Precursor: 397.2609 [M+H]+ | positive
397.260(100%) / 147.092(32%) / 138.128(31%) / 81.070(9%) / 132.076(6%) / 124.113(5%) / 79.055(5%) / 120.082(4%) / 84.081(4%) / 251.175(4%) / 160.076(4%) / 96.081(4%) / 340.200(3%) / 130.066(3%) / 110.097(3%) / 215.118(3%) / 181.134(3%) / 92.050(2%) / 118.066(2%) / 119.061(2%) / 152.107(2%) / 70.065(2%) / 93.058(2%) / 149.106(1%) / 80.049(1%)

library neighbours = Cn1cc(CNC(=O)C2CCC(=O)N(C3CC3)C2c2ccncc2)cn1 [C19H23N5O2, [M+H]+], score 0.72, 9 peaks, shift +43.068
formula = C23H32N4O2
fragments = 147.092 C9H11N2+, 138.128 C9H16N+, 81.070 C6H9+
diagnostic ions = 84.081 = tetrahydropyridinium (piperidine type)
smiles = O=C(NCC1CCCCN1C1CC1)C1CCC(=O)N(C2CC2)C1c1ccncc1
instrument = Bruker timsTOF Pro 2
collision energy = stepped 20/40/60 eV
ccs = 193.5
